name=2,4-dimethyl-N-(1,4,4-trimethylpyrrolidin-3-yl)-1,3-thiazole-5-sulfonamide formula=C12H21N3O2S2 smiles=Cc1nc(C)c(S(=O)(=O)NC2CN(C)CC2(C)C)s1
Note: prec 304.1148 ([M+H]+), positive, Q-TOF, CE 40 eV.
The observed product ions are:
112.113:100 82.066:28 110.097:25 175.984:20 84.081:15 304.116:13 125.108:11 191.086:11 81.070:9 97.089:9 135.023:6 96.081:6
CCS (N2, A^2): 167.9
